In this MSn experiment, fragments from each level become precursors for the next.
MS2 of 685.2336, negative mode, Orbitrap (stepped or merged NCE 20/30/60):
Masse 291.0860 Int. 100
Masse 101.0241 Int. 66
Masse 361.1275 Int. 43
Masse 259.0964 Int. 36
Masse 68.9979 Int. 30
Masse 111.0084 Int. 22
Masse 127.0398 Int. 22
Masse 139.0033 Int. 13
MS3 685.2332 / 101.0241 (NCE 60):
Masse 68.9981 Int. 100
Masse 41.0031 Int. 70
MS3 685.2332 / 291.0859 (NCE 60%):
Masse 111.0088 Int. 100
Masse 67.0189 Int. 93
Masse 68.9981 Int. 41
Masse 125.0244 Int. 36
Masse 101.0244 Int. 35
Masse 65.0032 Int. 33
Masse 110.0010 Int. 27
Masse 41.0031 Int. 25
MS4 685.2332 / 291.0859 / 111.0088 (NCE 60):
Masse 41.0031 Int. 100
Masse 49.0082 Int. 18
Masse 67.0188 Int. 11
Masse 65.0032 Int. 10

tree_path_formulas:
C31H41O17-, minus C27H36O14 gives C4H5O3-
C31H41O17-, minus C16H26O11 gives C15H15O6-, minus C10H12O3 gives C5H3O3-
Question: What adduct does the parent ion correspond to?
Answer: [M-H]-
Question: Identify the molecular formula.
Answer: C31H42O17
Question: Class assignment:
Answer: Prenol lipids / Terpene glycosides
Question: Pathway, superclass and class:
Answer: Terpenoids / Monoterpenoids / Secoiridoid monoterpenoids
Question: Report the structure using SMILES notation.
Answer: CC=C1C(OC2OC(COC3OC(CO)C(O)C(O)C3O)C(O)C(O)C2O)OC=C(C(=O)OC)C1CC(=O)OCCc1ccc(O)cc1
Question: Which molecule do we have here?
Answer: Excelside b
Question: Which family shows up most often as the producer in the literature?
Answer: Oleaceae
